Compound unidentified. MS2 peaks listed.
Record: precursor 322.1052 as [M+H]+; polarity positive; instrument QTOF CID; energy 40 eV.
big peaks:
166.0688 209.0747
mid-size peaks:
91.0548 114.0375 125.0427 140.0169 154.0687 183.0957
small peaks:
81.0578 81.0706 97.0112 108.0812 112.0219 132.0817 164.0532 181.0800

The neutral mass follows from [M+H]+ as 322.1052 - 1.0073 = 321.0979 Da.
65 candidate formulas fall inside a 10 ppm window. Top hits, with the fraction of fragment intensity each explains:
C10H14F3N7S -1.3 ppm, 100%
C7H12F5N7O2 +2.1 ppm, 100%
C15H19N3OS2 +3.0 ppm, 100%
C11H19N3O6S -4.8 ppm, 100%
Fragment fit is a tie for C15H19N3OS2 and C10H14F3N7S. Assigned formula C15H19N3OS2 (+3.0 ppm, RDBE 8).
Top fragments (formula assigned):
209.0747 C10H13N2OS+, loss of C5H7NS
183.0957 C9H15N2S+, loss of C6H5NOS
166.0688 C9H12NS+, loss of C6H8N2OS
164.0532 C9H10NS+, loss of C6H10N2OS
154.0687 C8H12NS+, loss of C7H8N2OS
140.0169 C6H6NOS+, loss of C9H14N2S
125.0427 C7H9S+, loss of C8H11N3OS
114.0375 C5H8NS+, loss of C10H12N2OS
97.0112 C5H5S+, loss of C10H15N3OS
Q: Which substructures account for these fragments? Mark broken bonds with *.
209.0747 *C(=O)NCC1CCCc2sc(C)nc21
183.0957 *NCC1CCCc2sc(C)nc21
166.0688 *CC1CCCc2sc(C)nc21
164.0532 *CC1CCCc2sc(C)nc21
Verdict: Cc1nc2c(s1)CCCC2CNC(=O)Nc1cscc1C (formula C15H19N3OS2).
